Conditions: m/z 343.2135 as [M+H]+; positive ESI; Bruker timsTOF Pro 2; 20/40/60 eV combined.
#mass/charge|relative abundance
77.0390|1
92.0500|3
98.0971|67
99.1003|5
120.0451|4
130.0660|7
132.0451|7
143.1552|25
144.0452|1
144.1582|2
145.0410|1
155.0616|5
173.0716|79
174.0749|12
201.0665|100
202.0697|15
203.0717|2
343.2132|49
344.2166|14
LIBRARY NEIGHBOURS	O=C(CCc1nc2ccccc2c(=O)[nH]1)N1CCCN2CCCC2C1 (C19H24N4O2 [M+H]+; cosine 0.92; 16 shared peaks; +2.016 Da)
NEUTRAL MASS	342.2056
FORMULA	C19H26N4O2
SMILES	CN(C)CC1CCN(C(=O)CCc2nc3ccccc3c(=O)[nH]2)CC1
NAME	2-(3-{4-[(dimethylamino)methyl]piperidin-1-yl}-3-oxopropyl)-3,4-dihydroquinazolin-4-one
